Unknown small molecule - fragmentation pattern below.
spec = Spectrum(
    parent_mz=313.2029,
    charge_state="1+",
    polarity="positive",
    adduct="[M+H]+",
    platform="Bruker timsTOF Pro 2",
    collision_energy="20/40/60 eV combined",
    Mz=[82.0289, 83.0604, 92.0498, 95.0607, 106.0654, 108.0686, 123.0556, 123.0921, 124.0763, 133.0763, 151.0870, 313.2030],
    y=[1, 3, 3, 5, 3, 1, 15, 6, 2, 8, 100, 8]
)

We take [M+H]+, so the intact neutral weighs 313.2029 - 1.0073 = 312.1956 Da.
Got 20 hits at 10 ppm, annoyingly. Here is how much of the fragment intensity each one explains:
C15H25FN4O2 -1.7 ppm, 100%
C18H24N4O +2.0 ppm, 100%
C16H29N2O2P -3.3 ppm, 100%
Tie-break: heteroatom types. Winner C18H24N4O (+2.0 ppm, RDBE 9); runner-up C15H25FN4O2 needs more element kinds.
Proposed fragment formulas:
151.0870 C8H11N2O+, loss of C10H14N2
133.0763 C8H9N2+, loss of C10H16N2O
123.0921 C7H11N2+, loss of C11H14N2O
95.0607 C5H7N2+, loss of C13H18N2O
83.0604 C4H7N2+, loss of C14H18N2O
Possible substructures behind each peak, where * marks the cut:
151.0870 *C(=O)c1cn(C)nc1C(C)C
123.0921 *c1cn(C)nc1C(C)C
83.0604 *C1CN(*)CC1N
Record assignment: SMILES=CC(C)c1nn(C)cc1C(=O)N1CC(N)C(c2ccccc2)C1; formula=C18H24N4O
Isomers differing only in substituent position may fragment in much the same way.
